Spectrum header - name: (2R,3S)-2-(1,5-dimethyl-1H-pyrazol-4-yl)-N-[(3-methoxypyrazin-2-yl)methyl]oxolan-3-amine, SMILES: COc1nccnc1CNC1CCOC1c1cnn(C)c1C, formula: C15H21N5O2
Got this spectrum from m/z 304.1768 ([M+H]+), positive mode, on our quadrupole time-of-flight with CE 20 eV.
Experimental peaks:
#mass	RelativeIntensity	Ion
286.167	100	C15H20N5O+
274.166	76
163.111	61
151.111	36
304.177	24	C15H22N5O2+
181.122	23
162.102	23
146.058	15
